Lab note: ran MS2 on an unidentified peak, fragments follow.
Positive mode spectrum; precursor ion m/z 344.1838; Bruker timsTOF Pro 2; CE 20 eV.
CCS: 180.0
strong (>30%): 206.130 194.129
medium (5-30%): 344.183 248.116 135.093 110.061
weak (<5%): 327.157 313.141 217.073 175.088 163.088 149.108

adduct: [M+H]+
formula: C16H21N7O2
smiles: Cc1c(C2C(CNc3cncc(C(N)=O)n3)CC(=O)N2C)cnn1C
